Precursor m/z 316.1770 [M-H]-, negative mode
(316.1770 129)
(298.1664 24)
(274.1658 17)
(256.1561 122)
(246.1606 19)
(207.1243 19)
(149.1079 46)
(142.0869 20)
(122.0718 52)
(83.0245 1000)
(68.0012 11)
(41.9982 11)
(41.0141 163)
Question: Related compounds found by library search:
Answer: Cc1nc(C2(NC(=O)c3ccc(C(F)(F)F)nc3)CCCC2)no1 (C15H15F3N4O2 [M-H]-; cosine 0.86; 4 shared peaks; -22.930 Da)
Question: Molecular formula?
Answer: C16H23N5O2
Question: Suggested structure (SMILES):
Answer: Cc1nc(C(C)(C)NC(=O)c2cc(C3CCCCC3)[nH]n2)no1
Question: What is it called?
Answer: 3-cyclohexyl-N-[2-(5-methyl-1,2,4-oxadiazol-3-yl)propan-2-yl]-1H-pyrazole-5-carboxamide
Question: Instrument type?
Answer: Orbitrap ID-X
Question: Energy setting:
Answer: merged NCE 20/30/60
